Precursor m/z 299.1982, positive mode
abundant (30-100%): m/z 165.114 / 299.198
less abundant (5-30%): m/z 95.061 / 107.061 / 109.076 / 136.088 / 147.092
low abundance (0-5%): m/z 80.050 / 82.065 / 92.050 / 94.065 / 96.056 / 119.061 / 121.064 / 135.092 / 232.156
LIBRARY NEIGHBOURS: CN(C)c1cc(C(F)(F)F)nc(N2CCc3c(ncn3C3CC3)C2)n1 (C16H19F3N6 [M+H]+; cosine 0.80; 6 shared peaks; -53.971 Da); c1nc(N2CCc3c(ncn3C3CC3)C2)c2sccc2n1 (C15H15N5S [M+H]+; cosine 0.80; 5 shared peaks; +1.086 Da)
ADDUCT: [M+H]+
FORMULA: C16H22N6
RDBE: 9
GROUPS: imidazole, pyrimidine
SMILES: C1(n2cnc3c2CCN(c2nc(C)cc(N(C)C)n2)C3)CC1
INSTRUMENT: Bruker timsTOF Pro 2
COLLISION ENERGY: stepped 20/40/60 eV
CCS: 176.3
